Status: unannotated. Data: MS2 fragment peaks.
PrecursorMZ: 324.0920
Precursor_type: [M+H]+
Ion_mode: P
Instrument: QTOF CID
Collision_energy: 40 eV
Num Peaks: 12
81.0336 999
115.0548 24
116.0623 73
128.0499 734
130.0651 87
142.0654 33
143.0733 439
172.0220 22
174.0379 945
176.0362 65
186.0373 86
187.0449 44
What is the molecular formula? C16H13N5OS
Identify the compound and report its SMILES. c1coc(Cn2nnnc2SCc2ccc3ccccc3n2)c1
Identify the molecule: 2-[({1-[(furan-2-yl)methyl]-1H-1,2,3,4-tetrazol-5-yl}sulfanyl)methyl]quinoline
